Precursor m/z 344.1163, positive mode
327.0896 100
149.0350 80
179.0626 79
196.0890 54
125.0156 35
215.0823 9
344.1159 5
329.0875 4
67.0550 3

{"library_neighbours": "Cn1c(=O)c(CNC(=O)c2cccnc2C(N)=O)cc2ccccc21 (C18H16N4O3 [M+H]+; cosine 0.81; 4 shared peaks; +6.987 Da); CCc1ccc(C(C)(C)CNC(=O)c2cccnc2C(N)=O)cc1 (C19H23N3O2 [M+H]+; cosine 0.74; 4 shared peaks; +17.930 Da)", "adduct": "[M+H]+", "formula": "C18H18ClN3O2", "neutral_losses": "H3N (ammonia) to 327.0896", "smiles": "NC(=O)c1ncccc1C(=O)NCC1(c2ccc(Cl)cc2)CCC1", "instrument": "Bruker timsTOF Pro 2", "collision_energy": "20 eV", "ccs": "177.9"}
